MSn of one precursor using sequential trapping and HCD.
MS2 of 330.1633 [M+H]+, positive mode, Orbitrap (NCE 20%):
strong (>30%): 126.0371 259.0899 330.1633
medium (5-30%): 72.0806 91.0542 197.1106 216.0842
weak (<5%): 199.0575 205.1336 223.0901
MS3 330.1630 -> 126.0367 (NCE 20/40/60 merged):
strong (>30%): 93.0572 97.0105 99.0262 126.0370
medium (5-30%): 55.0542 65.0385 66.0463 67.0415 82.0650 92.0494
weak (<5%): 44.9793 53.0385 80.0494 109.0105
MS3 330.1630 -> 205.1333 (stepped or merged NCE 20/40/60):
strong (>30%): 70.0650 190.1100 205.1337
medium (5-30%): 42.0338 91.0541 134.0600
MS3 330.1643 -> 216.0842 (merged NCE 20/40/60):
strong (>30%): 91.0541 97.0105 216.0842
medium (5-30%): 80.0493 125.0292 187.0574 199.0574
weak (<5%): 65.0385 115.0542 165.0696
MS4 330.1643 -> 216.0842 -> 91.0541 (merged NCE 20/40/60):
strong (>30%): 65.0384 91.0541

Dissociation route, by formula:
C18H24N3OS+ -(C12H16N2O)-> C6H8NS+
Q: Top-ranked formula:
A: C18H23N3OS
Q: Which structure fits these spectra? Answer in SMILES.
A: O=C(NCc1ccccc1)NCC(c1ccsc1)N1CCCC1
